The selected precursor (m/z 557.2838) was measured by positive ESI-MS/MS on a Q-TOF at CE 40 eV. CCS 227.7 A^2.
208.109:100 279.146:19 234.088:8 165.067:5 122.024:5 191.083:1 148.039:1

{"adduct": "[2M+H]+", "formula": "C13H18N4O3", "fragments": "279.146 C13H19N4O3+; 234.088 C11H12N3O3+; 208.109 C10H14N3O2+; 165.067 C8H9N2O2+; 122.024 C6H4NO2+", "smiles": "CCNC(=O)N1CCN(C(=O)c2cc[nH]c(=O)c2)CC1"}
